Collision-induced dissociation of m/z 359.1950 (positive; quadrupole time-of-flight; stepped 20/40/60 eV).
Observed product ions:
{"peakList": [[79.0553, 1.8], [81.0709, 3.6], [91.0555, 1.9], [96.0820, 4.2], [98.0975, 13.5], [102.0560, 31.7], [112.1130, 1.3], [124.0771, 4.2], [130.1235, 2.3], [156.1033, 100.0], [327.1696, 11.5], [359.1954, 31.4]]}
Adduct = [M+H]+
Neutral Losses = CH4O (methanol) to 327.1696
Formula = C18H25F3N2O2
Smiles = C(=O)(NCC(Cc1ccccc1)C(F)(F)F)N1CCCC(OC)CC1
